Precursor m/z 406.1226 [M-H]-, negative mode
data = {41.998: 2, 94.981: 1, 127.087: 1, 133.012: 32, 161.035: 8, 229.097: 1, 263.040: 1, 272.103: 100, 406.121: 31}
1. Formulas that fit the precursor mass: C22H21N3O3S (-1.2 ppm), C15H15F6N7 (+1.4 ppm), C11H24ClF2N7O3S (-4.7 ppm); 78 CHNOPSFCl formulas within 5 ppm
2. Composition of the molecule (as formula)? C22H21N3O3S
3. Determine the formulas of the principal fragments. 272.103 C14H14N3O3-; 161.035 C8H5N2O2-; 133.012 C8H5S-
4. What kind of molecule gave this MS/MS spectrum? Organoheterocyclic compounds > Benzothiophenes > 1-benzothiophenes
5. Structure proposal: O=C(Nc1ccccc1C(=O)NC1CCCCNC1=O)c1cc2ccccc2s1
6. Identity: ANA-12
7. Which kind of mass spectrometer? Orbitrap ID-X
8. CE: NCE 30%
